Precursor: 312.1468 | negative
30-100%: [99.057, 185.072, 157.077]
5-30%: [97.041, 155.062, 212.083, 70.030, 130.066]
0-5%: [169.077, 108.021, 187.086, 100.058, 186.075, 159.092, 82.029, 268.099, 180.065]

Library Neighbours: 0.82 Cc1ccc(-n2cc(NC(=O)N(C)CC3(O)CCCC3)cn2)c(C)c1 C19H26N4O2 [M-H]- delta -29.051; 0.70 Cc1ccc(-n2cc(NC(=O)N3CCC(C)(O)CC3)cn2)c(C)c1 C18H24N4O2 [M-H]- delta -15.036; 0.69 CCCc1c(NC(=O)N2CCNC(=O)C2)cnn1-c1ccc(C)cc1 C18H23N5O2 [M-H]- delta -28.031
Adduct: [M-H]-
Formula: C16H19N5O2
Smiles: N1(C(=O)Nc2cnn(-c3ccc(C)cc3C)c2)CCNC(=O)C1
Instrument: Bruker timsTOF Pro 2
Collision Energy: 40 eV
Ccs: 185.1
